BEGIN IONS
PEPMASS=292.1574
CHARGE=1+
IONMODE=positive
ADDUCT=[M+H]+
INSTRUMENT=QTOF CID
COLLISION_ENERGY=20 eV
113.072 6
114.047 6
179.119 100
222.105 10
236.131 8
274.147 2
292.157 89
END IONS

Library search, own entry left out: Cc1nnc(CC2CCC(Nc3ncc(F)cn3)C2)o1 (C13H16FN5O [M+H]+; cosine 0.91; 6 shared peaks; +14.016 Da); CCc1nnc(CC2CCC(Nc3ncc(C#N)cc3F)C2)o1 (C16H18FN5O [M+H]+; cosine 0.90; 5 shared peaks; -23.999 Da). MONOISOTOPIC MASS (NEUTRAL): 291.1495. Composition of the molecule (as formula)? C14H18FN5O. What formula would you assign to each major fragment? 236.131 C11H15FN5+; 179.119 C10H15N2O+; 114.047 C4H5FN3+; 113.072 C5H9N2O+. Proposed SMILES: CCc1nnc(CC2CCC(Nc3ncc(F)cn3)C2)o1.
